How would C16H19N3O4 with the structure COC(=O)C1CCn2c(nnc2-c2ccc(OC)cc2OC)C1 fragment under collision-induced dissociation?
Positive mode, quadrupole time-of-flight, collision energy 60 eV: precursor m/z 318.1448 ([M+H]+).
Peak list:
> 30 %: m/z 150.0561,200.0817 [C11H10N3O+],229.0855,242.0935 [C13H12N3O2+],244.1085 [C13H14N3O2+],260.1042 [C13H14N3O3+]
5–30 %: m/z 95.0612,149.0483,172.0878 [C10H10N3+],201.0896,214.0957,227.0703
CCS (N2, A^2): 173.7
